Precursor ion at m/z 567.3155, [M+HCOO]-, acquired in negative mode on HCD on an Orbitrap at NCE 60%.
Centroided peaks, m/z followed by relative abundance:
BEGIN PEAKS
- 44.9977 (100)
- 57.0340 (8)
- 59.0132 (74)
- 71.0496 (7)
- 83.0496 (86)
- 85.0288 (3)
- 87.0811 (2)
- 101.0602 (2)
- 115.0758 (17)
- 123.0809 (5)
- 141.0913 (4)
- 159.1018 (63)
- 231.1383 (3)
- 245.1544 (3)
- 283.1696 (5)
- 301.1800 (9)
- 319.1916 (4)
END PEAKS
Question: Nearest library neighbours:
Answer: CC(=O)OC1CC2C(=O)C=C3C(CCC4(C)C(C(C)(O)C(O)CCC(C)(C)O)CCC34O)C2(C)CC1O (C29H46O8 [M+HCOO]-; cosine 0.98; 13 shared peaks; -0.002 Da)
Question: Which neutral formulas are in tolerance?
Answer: C23H42ClF3N8 (0.0 ppm), C27H52Cl2N2OS (-0.8 ppm), C25H42N6O6 (+1.4 ppm), C24H37F3N10 (+3.5 ppm), C29H46O8 (-3.8 ppm); 70 CHNOPSFCl formulas within 5 ppm
Question: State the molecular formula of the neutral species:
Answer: C29H46O8
Question: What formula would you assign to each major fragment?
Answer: 83.0496 C5H7O-; 59.0132 C2H3O2-; 44.9977 CHO2-
Question: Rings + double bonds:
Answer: 7
Question: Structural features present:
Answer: ester; ketone; alcohol; steroid-type tetracycle
Question: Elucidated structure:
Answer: CC(=O)OC1CC2(C)C(CC1O)C(=O)C=C1C2CCC2(C)C(C(C)(O)C(O)CCC(C)(C)O)CCC12O
Question: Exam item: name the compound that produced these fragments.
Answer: 2-O-Acetyl-20-hydroxyecdysone
Question: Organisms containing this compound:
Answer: Rhaponticum carthamoides
